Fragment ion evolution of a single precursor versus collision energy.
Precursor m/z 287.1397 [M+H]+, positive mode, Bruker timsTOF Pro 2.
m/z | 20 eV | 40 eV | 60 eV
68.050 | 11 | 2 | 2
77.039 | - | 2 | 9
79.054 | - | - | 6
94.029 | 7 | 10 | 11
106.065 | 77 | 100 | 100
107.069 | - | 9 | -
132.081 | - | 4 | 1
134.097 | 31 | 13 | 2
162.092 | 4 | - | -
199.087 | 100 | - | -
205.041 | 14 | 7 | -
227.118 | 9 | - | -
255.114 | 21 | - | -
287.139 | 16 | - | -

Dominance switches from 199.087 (C12H11N2O+) to 106.065 (C7H8N+) across the collision energy range.
Formula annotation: C16H18N2O3
Annotation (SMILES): COC(=O)C(C)Cc1ccc(NC(=O)c2ccc[nH]2)cc1
